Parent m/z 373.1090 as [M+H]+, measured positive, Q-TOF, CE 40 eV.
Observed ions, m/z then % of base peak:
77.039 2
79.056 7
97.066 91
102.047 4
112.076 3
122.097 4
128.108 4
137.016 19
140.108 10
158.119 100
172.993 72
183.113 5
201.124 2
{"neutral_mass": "372.1007", "precursor_ion": "C17H23Cl2N2O3+", "fragments": "172.993 C8H7Cl2+, 158.119 C8H16NO2+, 97.066 C6H9O+", "formula": "C17H22Cl2N2O3", "rdbe": "7", "groups": "urea; benzene ring; morpholine; aryl chloride", "smiles": "CC(NC(=O)N1CCOC2(CCOCC2)C1)c1cc(Cl)ccc1Cl"}
